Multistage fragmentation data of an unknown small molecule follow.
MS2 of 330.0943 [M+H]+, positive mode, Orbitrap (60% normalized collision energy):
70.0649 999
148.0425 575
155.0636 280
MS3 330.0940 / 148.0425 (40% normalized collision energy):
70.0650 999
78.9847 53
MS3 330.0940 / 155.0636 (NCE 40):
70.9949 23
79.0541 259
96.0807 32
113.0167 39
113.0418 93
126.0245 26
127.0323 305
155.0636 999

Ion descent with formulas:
C13H20N3O3S2+, minus C8H10N2OS gives C5H10NO2S+
C13H20N3O3S2+, minus C6H9NO3S gives C7H11N2S+
Molecular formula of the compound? C13H19N3O3S2
Structure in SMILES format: CS(=O)(=O)N1CCCC1C(=O)Nc1nc2c(s1)CCCC2
